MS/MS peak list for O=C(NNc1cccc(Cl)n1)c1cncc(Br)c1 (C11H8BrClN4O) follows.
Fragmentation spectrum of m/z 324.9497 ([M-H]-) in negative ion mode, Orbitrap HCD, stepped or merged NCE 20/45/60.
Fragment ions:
MAJOR: 78.9184 [Br-] 167.9967 [C6H3ClN3O-] 324.9487 [C11H7BrClN4O-]
MODERATE: 91.0297 [C5H3N2-] 111.9957 [C5H3ClN-] 132.0200 [C6H2N3O-] 139.9906 195.9514 [C6H3BrN3-]
